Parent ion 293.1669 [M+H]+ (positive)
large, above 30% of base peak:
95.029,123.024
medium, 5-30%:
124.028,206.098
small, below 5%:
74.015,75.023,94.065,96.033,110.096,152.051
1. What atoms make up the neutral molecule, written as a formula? C16H21FN2O2
2. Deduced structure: CCCNC(=O)C1CCN(C(=O)c2cccc(F)c2)CC1
3. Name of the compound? 1-(3-fluorobenzoyl)-N-propylpiperidine-4-carboxamide
4. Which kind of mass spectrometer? Bruker timsTOF Pro 2
5. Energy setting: 40 eV
6. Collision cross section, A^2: 169.7
